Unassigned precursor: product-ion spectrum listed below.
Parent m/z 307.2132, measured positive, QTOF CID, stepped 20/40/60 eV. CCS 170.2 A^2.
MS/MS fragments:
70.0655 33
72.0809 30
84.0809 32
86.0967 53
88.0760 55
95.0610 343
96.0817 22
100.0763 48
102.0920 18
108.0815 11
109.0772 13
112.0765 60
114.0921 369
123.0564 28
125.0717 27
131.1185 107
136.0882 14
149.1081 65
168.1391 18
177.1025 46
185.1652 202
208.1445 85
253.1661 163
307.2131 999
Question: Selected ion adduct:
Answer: [M+H]+
Question: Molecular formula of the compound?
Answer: C16H26N4O2
Question: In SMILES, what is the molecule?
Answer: CN1CCOC(CN(CC2CC2)C(=O)Cc2cnn(C)c2)C1
